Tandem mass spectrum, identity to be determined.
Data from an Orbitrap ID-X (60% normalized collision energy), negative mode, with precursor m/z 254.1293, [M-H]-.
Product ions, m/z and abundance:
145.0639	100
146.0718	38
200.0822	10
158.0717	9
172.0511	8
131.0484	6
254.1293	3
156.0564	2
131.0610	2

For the [M-H]- case the neutral comes to 254.1293 + 1.0073 = 255.1366 Da.
5 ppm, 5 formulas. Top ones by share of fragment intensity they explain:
C15H17N3O -2.3 ppm, 100%
C10H17F4N3 +2.8 ppm, 60%
C7H19ClFN7 -3.4 ppm, 33%
C8H14FN9 +3.7 ppm, 90%
The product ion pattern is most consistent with C15H17N3O (mass error -2.3 ppm, RDBE 9).
So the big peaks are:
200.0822 C11H10N3O-, loss of C4H6
172.0511 C9H6N3O-, loss of C6H10
158.0717 C9H8N3-, loss of C6H8O
146.0718 C8H8N3-, loss of C7H8O
145.0639 C8H7N3-, loss of C7H9O
131.0484 C7H5N3-, loss of C8H11O
Rough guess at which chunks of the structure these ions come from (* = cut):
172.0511 *C(=O)Nc1ccc2nc(C)[nH]c2c1
146.0718 *Nc1ccc2nc(C)[nH]c2c1
145.0639 *Nc1ccc2nc(C)[nH]c2c1
131.0484 *Nc1ccc2nc(*)[nH]c2c1
Output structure Cc1nc2ccc(NC(=O)C3CC4CC4C3)cc2[nH]1, formula C15H17N3O.
